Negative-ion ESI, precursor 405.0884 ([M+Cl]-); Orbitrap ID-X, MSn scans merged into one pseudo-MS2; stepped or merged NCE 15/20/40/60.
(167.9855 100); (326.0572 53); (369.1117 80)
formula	C19H19ClN4O2
precursor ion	C19H19Cl2N4O2-
smiles	CCCOc1ccc(NC(=O)c2cncc(-c3cnn(C)c3)c2)cc1Cl
name	N-(3-chloro-4-propoxyphenyl)-5-(1-methyl-1H-pyrazol-4-yl)pyridine-3-carboxamide
